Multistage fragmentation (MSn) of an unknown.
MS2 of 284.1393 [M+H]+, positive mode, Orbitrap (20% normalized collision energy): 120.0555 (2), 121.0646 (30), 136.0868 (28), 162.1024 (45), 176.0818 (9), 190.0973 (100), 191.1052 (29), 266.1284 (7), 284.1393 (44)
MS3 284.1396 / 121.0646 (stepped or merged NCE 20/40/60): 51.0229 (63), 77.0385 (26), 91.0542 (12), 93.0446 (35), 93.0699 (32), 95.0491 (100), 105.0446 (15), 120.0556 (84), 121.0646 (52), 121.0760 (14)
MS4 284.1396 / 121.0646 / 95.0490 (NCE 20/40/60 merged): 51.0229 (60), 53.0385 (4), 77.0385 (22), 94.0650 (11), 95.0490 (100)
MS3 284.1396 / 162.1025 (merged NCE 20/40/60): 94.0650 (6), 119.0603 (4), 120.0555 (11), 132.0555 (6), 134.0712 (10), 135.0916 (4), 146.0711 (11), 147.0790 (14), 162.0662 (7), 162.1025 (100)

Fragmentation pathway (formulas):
C16H18N3O2+, minus C8H9N3O gives C8H9O+, minus C2H2 gives C6H7O+
C16H18N3O2+, minus C7H6O2 gives C9H12N3+
Formula: C16H17N3O2
Smiles: CC(Oc1ccccc1)C(=O)Nc1nccnc1C1CC1
